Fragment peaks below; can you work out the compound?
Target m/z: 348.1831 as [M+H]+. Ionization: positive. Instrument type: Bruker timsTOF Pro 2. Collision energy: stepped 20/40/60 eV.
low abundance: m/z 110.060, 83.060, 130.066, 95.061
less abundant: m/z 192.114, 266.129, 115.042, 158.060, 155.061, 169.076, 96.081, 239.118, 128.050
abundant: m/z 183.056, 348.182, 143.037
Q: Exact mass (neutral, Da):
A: 347.1746
Q: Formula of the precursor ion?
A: C20H22N5O+
Q: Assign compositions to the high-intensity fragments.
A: 266.129 C16H16N3O+; 192.114 C10H14N3O+; 183.056 C11H7N2O+
Q: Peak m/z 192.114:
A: C10H14N3O+
Q: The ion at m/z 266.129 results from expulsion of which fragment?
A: C4H6N2
Q: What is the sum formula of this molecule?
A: C20H21N5O
Q: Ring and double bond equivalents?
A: 13
Q: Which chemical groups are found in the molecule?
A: amide; nitrile; benzene ring; indole; piperidine; pyrazole
Q: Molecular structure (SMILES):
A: Cc1cnn(C2CCCN(C(=O)c3cc4ccccc4n3CC#N)C2)c1
Q: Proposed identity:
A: 2-{2-[3-(4-methyl-1H-pyrazol-1-yl)piperidine-1-carbonyl]-1H-indol-1-yl}acetonitrile
